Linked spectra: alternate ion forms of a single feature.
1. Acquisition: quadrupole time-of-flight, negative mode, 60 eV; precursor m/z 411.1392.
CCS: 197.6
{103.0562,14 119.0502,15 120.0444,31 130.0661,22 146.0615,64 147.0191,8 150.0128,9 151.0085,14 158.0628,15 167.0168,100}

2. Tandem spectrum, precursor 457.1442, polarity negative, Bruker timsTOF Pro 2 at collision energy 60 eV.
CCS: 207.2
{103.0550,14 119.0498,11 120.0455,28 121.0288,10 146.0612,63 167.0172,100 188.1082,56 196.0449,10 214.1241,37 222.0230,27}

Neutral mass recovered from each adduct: 412.1465 from 411.1392 as [M-H]-; 412.1460 from 457.1442 as [M+HCOO]-.
Suggest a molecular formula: C22H24N2O4S. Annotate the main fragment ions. from the [M-H]- precursor, 167.0168 C8H7O2S-; 146.0615 C9H8NO-; 130.0661 C9H8N-; 120.0444 C7H6NO-; 119.0502 C8H7O-. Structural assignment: O=C(NCc1ccc2c(c1)CCS2(=O)=O)C1CCCN(C(=O)c2ccccc2)C1.
